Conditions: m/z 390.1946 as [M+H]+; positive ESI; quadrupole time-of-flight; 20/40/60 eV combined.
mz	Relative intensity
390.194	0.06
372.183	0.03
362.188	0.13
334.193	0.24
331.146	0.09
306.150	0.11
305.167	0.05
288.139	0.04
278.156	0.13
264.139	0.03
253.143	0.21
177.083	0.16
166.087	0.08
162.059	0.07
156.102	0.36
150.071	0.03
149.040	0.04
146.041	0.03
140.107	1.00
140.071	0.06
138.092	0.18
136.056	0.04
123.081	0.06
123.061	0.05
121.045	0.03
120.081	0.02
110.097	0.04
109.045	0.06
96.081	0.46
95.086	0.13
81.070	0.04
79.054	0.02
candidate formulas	C14H27F4N5OS (+0.2 ppm), C18H29ClFN3O3 (-2.1 ppm), C19H24FN5O3 (+2.6 ppm), C11H29ClFN9OS (-3.9 ppm); 78 CHNOPSFCl formulas within 10 ppm
formula	C19H24FN5O3
fragments	156.102 C8H14NO2+, 140.107 C8H14NO+, 96.081 C6H10N+
diagnostic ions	109.045 = fluorobenzyl
groups	carboxylic acid, amide, benzene ring, piperidine, aryl fluoride
smiles	c1cc(F)ccc1CC(C(=O)N1CCCC(CCC(=O)O)C1)n1nnnc1C
name	3-{1-[3-(4-fluorophenyl)-2-(5-methyl-1H-1,2,3,4-tetrazol-1-yl)propanoyl]piperidin-3-yl}propanoic acid
